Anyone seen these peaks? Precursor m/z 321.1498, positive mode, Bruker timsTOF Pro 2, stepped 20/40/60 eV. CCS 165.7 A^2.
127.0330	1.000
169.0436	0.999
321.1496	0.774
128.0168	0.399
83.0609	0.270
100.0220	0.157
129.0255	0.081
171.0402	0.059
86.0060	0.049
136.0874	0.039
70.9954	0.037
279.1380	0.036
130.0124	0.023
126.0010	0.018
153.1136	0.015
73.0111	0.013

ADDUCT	[M+H]+
FORMULA	C14H20N6OS
SMILES	C1C(NCc2csc(N(C)C(C)=O)n2)CCc2nc(C)nn21
